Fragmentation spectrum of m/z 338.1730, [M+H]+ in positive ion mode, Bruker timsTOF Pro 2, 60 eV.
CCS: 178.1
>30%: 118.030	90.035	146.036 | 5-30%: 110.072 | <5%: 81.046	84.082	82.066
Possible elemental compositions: C17H19N7O (+1.8 ppm), C22H21F2N (+4.5 ppm), C13H24F5NO3 (-5.7 ppm), C21H23NO3 (-6.1 ppm), C18H24FNO4 (-9.5 ppm); 39 CHNOPSFCl formulas within 10 ppm. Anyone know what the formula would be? C17H19N7O. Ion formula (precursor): C17H20N7O+. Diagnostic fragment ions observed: 84.082 = tetrahydropyridinium (piperidine type). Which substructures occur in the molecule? amide, benzene ring, piperidine. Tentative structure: CN(c1cccnn1)C1CCN(C(=O)c2ccc3[nH]nnc3c2)CC1.
